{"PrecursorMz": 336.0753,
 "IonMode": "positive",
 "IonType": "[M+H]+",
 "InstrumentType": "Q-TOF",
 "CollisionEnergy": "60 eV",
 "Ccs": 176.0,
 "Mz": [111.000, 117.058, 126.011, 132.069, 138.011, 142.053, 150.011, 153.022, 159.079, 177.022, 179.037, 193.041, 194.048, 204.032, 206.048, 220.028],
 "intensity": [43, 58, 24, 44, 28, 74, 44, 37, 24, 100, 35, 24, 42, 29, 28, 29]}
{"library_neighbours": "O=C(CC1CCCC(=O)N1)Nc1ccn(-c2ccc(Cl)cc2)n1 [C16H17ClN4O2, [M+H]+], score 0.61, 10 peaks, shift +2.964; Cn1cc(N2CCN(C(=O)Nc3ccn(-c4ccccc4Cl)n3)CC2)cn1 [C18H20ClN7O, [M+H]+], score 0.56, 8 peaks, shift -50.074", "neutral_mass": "335.0673", "formula": "C15H14ClN3O4", "fragments": "177.022 C9H6ClN2+; 142.053 C9H6N2+; 111.000 C6H4Cl+", "smiles": "O=C(O)C1CCC(C(=O)Nc2ccn(-c3ccc(Cl)cc3)n2)O1"}
